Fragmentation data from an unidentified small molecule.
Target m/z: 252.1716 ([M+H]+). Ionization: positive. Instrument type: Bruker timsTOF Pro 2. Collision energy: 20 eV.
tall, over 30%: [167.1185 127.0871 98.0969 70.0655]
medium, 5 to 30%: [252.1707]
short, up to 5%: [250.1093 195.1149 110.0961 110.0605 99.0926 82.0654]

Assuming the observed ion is [M+H]+, M is 252.1716 - 1.0073 = 251.1643 Da.
Entry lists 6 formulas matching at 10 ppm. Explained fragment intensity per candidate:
C10H22FN3O3 -0.8 ppm, 44%
C11H26NO3P -2.8 ppm, 44%
C13H21N3O2 +3.8 ppm, 97%
Preferred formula C13H21N3O2 -- +3.8 ppm, RDBE 5, strongest fragment support.
Diagnostic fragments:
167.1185 C9H15N2O+, loss of C4H7NO
127.0871 C6H11N2O+, loss of C7H11NO
99.0926 C5H11N2+, loss of C8H11NO2
98.0969 C6H12N+, loss of C7H10N2O2
70.0655 C4H8N+, loss of C9H14N2O2
Matched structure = N-cyclopropyl-2-{cyclopropyl[(cyclopropylcarbamoyl)methyl]amino}acetamide, C13H21N3O2, O=C(CN(CC(=O)NC1CC1)C1CC1)NC1CC1
